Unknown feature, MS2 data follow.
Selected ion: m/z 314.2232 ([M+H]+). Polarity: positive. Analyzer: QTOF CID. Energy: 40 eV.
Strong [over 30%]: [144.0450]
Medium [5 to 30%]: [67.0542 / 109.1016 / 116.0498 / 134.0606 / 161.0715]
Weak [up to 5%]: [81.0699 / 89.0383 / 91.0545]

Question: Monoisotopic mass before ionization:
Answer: 313.2154
Question: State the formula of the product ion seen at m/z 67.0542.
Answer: C5H7+
Question: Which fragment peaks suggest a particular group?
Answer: 91.0545 = benzyl/tropylium
Question: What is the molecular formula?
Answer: C19H27N3O
Question: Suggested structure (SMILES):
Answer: CN(C)C1(CNC(=O)c2cccc(CC#N)c2)CCCCCC1
